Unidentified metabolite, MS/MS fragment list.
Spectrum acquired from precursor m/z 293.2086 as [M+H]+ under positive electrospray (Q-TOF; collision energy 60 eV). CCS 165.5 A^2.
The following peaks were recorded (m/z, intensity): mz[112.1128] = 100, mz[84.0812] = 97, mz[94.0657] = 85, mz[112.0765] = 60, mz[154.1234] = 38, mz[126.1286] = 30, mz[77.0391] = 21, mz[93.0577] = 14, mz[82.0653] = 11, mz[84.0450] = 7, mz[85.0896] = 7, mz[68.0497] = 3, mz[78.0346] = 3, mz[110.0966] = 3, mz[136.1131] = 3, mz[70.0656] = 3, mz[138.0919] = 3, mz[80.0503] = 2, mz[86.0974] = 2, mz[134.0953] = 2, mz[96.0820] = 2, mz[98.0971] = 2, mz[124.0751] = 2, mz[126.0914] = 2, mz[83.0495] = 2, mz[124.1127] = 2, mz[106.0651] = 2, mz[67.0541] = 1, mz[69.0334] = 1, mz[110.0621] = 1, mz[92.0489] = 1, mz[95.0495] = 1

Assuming [M+H]+, subtracting the adduct gives 293.2086 - 1.0073 = 292.2013 Da for the neutral.
Mass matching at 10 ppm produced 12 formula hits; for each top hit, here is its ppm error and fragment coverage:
C14H24N6O +0.6 ppm, 93%
C11H25FN6O2 -3.3 ppm, 70%
C12H29N4O2P -5.1 ppm, 68%
Record: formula C14H24N6O; mass accuracy +0.6 ppm; RDBE 6; chosen by fragment support.
With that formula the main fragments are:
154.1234 C9H16NO+, loss of C5H9N5
126.1286 C8H16N+, loss of C6H9N5O
112.1128 C7H14N+, loss of C7H11N5O
112.0765 C6H10NO+, loss of C8H15N5
94.0657 C6H8N+, loss of C8H17N5O
84.0812 C5H10N+, loss of C9H15N5O; tetrahydropyridinium (piperidine type)
77.0391 C6H5+, loss of C8H20N6O
Possible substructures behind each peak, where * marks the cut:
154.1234 *C(=O)C1CCN(C(C)C)CC1
126.1286 *C1CCN(C(C)C)CC1
112.0765 *C(=O)C1CCN(*)CC1
The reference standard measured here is 1-(propan-2-yl)-4-[2-(1H-1,2,3,4-tetrazol-5-yl)pyrrolidine-1-carbonyl]piperidine, C14H24N6O, CC(C)N1CCC(C(=O)N2CCCC2c2nnn[nH]2)CC1.
